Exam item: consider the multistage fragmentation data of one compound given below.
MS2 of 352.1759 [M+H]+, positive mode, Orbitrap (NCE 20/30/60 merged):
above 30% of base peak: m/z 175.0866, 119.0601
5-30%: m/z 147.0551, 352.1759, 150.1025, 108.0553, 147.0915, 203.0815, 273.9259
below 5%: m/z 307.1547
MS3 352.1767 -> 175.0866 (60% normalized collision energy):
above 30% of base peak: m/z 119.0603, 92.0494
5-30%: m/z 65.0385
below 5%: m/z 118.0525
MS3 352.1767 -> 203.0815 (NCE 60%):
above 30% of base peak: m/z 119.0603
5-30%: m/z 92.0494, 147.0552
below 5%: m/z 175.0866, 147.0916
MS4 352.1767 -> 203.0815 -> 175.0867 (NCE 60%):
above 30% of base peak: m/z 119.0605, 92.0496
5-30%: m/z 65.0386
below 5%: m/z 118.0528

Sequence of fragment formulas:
C19H22N5O2+ -(C9H11N3O)-> C10H11N2O+
C19H22N5O2+ -(C8H11N3)-> C11H11N2O2+ -(CO)-> C10H11N2O+
Molecular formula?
C19H21N5O2
What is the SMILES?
CCn1c(=O)n(CC(=O)Nc2cnc(CC3CC3)nc2)c2ccccc21
